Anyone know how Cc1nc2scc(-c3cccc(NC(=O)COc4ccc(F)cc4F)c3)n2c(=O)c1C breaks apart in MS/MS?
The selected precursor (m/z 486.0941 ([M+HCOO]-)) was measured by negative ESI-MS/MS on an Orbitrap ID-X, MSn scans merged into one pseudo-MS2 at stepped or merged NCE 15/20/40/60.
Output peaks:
intense, > 30 %:
57.975,129.015,420.080
moderate, 5–30 %:
89.003 [C6HO-],242.043 [C14H6F2NO-],298.033,392.086,440.086
